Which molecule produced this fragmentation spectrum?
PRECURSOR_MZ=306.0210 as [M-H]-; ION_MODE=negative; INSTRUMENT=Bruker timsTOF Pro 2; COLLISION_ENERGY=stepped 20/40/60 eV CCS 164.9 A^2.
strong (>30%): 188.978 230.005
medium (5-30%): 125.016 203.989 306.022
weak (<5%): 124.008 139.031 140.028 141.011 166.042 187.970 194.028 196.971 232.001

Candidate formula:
C11H14ClNO5S
Predicted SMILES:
COCC(NS(=O)(=O)c1ccc(Cl)c(C)c1)C(=O)O
